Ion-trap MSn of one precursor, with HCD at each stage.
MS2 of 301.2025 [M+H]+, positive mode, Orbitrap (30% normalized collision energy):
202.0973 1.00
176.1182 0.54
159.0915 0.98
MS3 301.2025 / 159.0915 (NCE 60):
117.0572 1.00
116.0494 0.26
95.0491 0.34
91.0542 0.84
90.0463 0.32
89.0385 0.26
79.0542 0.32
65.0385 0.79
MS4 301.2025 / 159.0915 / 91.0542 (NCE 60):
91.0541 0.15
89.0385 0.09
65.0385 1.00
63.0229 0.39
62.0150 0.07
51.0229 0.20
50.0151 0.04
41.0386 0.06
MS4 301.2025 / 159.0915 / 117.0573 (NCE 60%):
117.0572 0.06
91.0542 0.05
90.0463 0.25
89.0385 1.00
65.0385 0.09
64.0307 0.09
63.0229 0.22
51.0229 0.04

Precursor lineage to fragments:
C17H25N4O+, minus C7H14N2O gives C10H11N2+, minus C2H4N gives C8H7N+
{"formula": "C17H24N4O", "smiles": "Cc1ccc2c(c1)nc(CNC(=O)NCC1CCCC1)n2C"}
